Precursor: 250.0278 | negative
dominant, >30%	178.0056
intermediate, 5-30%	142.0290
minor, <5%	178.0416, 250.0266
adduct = [M-H]-
candidate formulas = C12H10ClNO3 (+0.6 ppm), C6H13F3NO2PS (-2.4 ppm), C7H11Cl2N5O (+4.0 ppm); 15 CHNOPSFCl formulas within 5 ppm
formula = C12H10ClNO3
smiles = CCOC(=O)c1[nH]c2ccc(Cl)cc2c1C=O
name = ethyl 5-chloro-3-formyl-1H-indole-2-carboxylate
instrument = Orbitrap ID-X
collision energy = 45% (normalized)
